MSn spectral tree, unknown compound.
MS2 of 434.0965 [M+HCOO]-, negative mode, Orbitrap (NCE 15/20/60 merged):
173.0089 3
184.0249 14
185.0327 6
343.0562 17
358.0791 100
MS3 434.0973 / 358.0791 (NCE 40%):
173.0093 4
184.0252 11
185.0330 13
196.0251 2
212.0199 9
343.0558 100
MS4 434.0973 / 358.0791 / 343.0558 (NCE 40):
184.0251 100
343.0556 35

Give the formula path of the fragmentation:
C20H15F3N3O5-, minus C2H4O3 gives C18H11F3N3O2-, minus CH3 gives C17H8F3N3O2-
Formula: C19H14F3N3O3. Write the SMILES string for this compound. O=C1N(c2ccc(C#N)c(C(F)(F)F)c2)C(=O)C(CO)(c2ccccc2)N1C.
